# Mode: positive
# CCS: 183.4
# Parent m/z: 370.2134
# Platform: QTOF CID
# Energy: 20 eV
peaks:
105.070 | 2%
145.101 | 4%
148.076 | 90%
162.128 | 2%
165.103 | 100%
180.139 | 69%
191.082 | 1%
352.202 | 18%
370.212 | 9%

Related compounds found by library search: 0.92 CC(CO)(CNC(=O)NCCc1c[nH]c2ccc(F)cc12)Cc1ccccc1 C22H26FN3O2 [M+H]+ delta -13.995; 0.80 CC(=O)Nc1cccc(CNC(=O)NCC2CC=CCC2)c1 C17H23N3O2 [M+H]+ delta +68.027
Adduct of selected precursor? [M+H]+
Possible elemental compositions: C16H30F3N3OS (-0.1 ppm), C21H27N3O3 (+2.4 ppm), C12H32N7O2PS (-3.9 ppm); 44 CHNOPSFCl formulas within 10 ppm
Which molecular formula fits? C21H27N3O3
What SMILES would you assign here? c1cc(CC(CO)CNC(=O)NCc2cccc(NC(C)=O)c2)ccc1C
